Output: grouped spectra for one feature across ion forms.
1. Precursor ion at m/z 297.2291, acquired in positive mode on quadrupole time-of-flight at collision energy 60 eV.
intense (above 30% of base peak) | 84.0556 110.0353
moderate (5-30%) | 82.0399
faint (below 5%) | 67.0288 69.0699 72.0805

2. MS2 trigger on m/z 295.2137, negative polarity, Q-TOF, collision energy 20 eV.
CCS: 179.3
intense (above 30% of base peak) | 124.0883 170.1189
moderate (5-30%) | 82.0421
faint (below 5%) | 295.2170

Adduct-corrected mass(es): 296.2218 from 297.2291 as [M+H]+; 296.2210 from 295.2137 as [M-H]-.
Q: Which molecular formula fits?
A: C15H28N4O2
Q: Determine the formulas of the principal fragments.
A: from the [M+H]+ precursor, 110.0353 C4H4N3O+, 84.0556 C3H6N3+, 82.0399 C3H4N3+
Q: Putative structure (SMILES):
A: CCCC(O)(CCC)CNC(=O)Nc1ccnn1C(C)C
